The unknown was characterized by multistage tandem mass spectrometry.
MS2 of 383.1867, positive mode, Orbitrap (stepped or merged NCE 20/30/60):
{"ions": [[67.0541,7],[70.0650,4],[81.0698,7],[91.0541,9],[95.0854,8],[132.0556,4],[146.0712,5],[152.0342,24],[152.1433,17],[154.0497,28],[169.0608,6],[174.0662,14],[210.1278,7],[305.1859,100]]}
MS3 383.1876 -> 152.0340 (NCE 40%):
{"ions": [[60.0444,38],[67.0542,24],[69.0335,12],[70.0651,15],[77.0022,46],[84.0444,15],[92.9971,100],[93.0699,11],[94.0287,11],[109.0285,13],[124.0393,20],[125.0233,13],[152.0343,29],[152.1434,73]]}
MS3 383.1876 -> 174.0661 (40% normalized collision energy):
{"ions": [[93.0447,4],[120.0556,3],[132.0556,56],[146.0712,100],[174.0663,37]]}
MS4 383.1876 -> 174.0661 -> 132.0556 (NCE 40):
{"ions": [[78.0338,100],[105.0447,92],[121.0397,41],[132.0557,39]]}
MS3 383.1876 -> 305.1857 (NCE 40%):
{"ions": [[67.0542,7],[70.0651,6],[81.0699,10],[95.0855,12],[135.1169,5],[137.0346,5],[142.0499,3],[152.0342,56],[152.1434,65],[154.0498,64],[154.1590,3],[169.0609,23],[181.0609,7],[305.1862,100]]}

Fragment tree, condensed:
C24H23N4O+ -(C15H15N)-> C9H8N3O+ -(C2H2O)-> C7H6N3+
Note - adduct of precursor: [M+H-H2O]+. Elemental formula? C24H24N4O2. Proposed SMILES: O=C(CCc1nc2ncccc2[nH]1)N(Cc1ccccc1)CC(O)c1ccccc1.
